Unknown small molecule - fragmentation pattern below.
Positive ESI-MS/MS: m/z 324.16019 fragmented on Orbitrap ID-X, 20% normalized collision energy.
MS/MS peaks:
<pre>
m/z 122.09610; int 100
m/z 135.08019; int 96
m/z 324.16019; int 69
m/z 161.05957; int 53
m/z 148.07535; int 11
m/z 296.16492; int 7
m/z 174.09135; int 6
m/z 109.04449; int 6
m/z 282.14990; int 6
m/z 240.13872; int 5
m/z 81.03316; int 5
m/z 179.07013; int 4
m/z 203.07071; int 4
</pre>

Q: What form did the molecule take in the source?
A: [M+H]+
Q: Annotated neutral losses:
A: CO (carbon monoxide) to 296.16492
Q: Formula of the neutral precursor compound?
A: C20H21NO3
Q: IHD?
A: 11
Q: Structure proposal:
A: COc1ccc(C2CC(=O)N(c3ccc(C)cc3C)C(=O)C2)cc1
